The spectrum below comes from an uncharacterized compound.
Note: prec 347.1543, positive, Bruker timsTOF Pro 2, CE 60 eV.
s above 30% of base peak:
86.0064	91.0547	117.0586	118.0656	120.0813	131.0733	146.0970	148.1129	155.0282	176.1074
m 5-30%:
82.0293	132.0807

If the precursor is [M+H]+, then M = 347.1543 - 1.0073 = 346.1470 Da.
Accurate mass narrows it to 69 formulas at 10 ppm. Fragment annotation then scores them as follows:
C14H23FN4O3S -1.3 ppm, 100%
C17H22N4O2S +2.0 ppm, 100%
C15H27N2O3PS -2.8 ppm, 100%
C16H27ClN2O2S -3.3 ppm, 100%
Parsimony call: C17H22N4O2S (+2.0 ppm, RDBE 9) beats C14H23FN4O3S, which covers the fragments equally but needs more heteroatom kinds.
What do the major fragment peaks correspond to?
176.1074 C11H14NO+, loss of C6H9N3OS
155.0282 C6H7N2OS+, loss of C11H16N2O
148.1129 C10H14N+, loss of C7H9N3O2S
146.0970 C10H12N+, loss of C7H11N3O2S
120.0813 C8H10N+, loss of C9H13N3O2S
118.0656 C8H8N+, loss of C9H15N3O2S
91.0547 C7H7+, loss of C10H16N4O2S; benzyl/tropylium
Annotated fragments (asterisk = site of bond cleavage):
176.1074 *Cc1ccccc1N1CCOCC1
155.0282 *C(=O)c1c(C)nsc1NC
91.0547 *Cc1ccccc1*
Solution: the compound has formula C17H22N4O2S and SMILES CNc1snc(C)c1C(=O)NCc1ccccc1N1CCOCC1.
